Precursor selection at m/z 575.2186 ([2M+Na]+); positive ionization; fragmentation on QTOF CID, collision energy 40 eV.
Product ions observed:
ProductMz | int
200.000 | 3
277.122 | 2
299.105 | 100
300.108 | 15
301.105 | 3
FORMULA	C11H20N2O4S
SMILES	CC1CCCN(S(=O)(=O)N2CCC(C(=O)O)C2)C1
